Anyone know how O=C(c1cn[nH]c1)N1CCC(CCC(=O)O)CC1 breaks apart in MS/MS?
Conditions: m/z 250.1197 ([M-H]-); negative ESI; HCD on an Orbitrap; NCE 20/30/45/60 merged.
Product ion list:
**dominant (over 30%)** 250.1193 156.1024
**intermediate (5 to 30%)** 67.0297 179.1181 65.9980
**minor (up to 5%)** 206.1299
